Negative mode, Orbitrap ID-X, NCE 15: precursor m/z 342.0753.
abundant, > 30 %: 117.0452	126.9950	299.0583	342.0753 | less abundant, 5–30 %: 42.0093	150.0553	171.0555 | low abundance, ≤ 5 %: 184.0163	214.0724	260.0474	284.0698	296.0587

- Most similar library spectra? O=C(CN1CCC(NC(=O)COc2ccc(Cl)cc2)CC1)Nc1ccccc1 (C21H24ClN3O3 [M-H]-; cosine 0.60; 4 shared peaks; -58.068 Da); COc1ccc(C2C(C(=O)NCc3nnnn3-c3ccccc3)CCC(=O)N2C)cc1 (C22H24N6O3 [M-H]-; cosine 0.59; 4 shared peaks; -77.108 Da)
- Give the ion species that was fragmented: [M-H]-
- Candidate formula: C16H14ClN5O2
- Annotate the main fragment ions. 126.9950 C6H4ClO-
- Which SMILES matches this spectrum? O=C(COc1ccc(Cl)cc1)NCc1nnnn1-c1ccccc1
